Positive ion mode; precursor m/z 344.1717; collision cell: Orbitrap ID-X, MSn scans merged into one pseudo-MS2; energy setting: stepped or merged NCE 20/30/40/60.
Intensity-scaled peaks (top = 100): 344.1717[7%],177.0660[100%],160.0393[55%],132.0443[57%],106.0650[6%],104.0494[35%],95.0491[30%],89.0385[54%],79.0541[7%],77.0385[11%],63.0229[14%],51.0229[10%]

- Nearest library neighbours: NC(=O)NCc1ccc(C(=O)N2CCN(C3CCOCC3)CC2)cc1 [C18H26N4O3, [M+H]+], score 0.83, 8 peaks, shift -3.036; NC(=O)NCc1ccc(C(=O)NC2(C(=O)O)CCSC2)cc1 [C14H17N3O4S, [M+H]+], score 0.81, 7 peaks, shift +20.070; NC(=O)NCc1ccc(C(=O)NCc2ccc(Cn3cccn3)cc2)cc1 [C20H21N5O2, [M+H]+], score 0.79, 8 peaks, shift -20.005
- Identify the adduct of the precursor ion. [M+H]+
- Which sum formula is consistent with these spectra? C17H21N5O3
- Can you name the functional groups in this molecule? amide, urea, benzene ring, piperidine
- 2D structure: C(=O)(c1ccc(CNC(N)=O)cc1)N1CCC(c2nc(C)no2)CC1
- Compound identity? ({4-[4-(3-methyl-1,2,4-oxadiazol-5-yl)piperidine-1-carbonyl]phenyl}methyl)urea
